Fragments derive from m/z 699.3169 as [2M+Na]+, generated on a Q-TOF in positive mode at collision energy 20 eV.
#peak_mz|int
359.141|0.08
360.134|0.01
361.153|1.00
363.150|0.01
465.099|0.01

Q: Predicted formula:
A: C20H22N2O3
Q: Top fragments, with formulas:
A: 361.153 C20H22N2NaO3+
Q: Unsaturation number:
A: 11
